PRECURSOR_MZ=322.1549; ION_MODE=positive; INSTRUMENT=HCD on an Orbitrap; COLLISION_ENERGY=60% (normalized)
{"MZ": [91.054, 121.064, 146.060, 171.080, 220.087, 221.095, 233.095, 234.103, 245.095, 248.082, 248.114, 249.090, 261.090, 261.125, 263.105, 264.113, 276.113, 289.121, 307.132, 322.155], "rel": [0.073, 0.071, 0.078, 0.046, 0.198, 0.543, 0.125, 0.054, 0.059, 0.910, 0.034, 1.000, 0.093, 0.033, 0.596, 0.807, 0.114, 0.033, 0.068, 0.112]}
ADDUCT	[M+H]+
FORMULA	C19H19N3O2
GROUPS	alcohol, methoxy, benzene ring, imidazole
SMILES	COc1ccc(-c2cn3c4ccccc4nc3n2CCCO)cc1
